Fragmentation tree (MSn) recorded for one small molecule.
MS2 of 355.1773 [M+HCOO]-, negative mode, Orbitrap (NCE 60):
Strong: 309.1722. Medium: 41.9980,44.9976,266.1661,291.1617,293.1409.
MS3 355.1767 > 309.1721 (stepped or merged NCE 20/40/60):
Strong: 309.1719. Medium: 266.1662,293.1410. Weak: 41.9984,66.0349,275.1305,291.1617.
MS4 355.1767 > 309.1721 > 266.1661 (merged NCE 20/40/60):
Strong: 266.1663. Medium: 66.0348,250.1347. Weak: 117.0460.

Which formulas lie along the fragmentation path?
C19H23N4O3- -(CH2O2)-> C18H21N4O- -(CHNO)-> C17H20N3-
1. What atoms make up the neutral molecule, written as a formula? C18H22N4O
2. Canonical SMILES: CC(C)(C)c1cc(Nc2ccc(C(N)=O)cc2)nc(C2CC2)n1
